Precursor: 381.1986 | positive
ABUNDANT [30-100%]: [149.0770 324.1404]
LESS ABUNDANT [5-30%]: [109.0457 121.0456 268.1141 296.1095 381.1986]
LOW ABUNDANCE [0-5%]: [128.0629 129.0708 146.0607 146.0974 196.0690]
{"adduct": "[M+H]+", "formula": "C23H25FN2O2", "fragments": "324.1404 C20H19FNO2+, 296.1095 C18H15FNO2+, 268.1141 C17H15FNO+, 149.0770 C10H10F+, 121.0456 C8H6F+, 109.0457 C7H6F+", "smiles": "CN(Cc1ccc(C(=O)NC2CC2)cc1)C(=O)C1(c2cccc(F)c2)CCC1", "instrument": "Bruker timsTOF Pro 2", "collision_energy": "20/40/60 eV combined", "ccs": "190.0"}
